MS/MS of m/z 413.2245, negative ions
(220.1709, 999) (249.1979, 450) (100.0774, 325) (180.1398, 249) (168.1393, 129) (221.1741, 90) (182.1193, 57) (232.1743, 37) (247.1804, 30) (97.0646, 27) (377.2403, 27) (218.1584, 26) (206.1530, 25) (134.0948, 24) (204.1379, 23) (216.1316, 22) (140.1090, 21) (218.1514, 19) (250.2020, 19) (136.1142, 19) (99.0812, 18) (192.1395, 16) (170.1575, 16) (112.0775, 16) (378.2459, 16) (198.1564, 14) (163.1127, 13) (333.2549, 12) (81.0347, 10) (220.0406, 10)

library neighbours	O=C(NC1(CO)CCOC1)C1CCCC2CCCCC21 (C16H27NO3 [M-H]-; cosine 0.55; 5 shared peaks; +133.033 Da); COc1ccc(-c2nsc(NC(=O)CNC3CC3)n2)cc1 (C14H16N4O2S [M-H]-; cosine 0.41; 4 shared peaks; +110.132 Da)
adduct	[M+Cl]-
neutral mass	378.2519
formula	C21H34N2O4
groups	carboxylic acid, amide, piperidine
smiles	C1CN(C(=O)C2CCCN(C(=O)C(C)CC)C2)C2CCCCC2C1C(=O)O
instrument	Bruker timsTOF Pro 2
collision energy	60 eV
ccs	196.2
